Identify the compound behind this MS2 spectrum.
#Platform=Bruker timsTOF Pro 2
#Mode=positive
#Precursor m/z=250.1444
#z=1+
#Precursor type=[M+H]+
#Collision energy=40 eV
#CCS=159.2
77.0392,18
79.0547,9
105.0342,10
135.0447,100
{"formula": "C14H19NO3", "rdbe": "6", "smiles": "OC1CCC(NCc2cccc3c2OCO3)CC1"}
